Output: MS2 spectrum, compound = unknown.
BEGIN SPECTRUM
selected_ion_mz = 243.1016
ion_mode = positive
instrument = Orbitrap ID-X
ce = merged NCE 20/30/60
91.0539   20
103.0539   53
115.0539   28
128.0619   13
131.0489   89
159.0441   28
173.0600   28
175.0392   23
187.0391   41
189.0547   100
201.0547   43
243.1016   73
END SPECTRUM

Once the [M+H-2H2O]+ adduct is accounted for, M = 243.1016 + 35.0139 = 278.1155 Da.
Searched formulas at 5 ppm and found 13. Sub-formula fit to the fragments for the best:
C15H18O5 +0.1 ppm, 100%
C13H20F2O2S +0.9 ppm, 69%
C8H18N6O3S -2.4 ppm, 72%
C10H19ClN4O3 +3.2 ppm, 28%
C9H19N4O4P +3.8 ppm, 56%
Checked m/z 131.0489 again - fits C9H7O+ under C15H18O5, nothing fits under C8H18N6O3S.
Most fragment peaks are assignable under C15H18O5, so it is kept (+0.1 ppm, RDBE 7).
Fragment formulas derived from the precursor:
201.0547 C12H9O3+, loss of C3H6
189.0547 C11H9O3+, loss of C4H6
187.0391 C11H7O3+, loss of C4H8
173.0600 C11H9O2+, loss of C4H6O
159.0441 C10H7O2+, loss of C5H8O
131.0489 C9H7O+, loss of C6H8O2
103.0539 C8H7+, loss of C7H8O3
Parts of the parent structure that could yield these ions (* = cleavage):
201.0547 *C(*)Cc1c(OC)ccc2ccc(=O)oc12
189.0547 *Cc1c(OC)ccc2ccc(=O)oc12
187.0391 *Cc1c(OC)ccc2ccc(=O)oc12
159.0441 *Cc1c(*)ccc2ccc(=O)oc12
What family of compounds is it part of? Phenylpropanoids and polyketides / Coumarins and derivatives
Annotated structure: Meranzin (C15H18O5), COc1ccc2ccc(=O)oc2c1CC(O)C(C)(C)O
Stereochemistry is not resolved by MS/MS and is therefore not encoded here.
